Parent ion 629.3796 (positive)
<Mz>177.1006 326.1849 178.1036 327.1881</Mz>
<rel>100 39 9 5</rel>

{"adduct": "[2M+Na]+", "formula": "C17H25N3O2", "precursor_ion": "C34H50N6NaO4+", "smiles": "CC(C)Cc1c[nH]c(C(=O)N2CCCC2C(=O)NC2CC2)c1", "instrument": "Bruker timsTOF Pro 2", "collision_energy": "60 eV", "ccs": "260.1"}
